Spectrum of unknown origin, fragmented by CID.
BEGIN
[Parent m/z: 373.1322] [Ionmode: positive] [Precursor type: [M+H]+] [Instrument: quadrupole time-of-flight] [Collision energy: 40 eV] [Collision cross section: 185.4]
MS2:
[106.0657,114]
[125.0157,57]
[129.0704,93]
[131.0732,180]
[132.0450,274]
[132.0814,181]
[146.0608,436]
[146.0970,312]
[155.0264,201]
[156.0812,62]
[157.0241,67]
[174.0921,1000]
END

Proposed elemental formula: C20H21ClN2O3. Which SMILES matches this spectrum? COc1ccc(Cl)cc1CC(=O)NCc1cccc(NC(=O)C2CC2)c1. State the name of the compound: N-(3-{[2-(5-chloro-2-methoxyphenyl)acetamido]methyl}phenyl)cyclopropanecarboxamide.
